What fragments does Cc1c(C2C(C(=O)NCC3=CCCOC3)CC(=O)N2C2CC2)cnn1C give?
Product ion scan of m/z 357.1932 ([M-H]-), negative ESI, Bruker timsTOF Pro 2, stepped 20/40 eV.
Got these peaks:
82.028 4 C4H4NO-
98.025 5 C4H4NO2-
161.072 3 C9H9N2O-
176.071 6 C10H10NO2-
194.082 100 C10H12NO3-
244.110 6 C13H14N3O2-
357.195 38 C19H25N4O3-
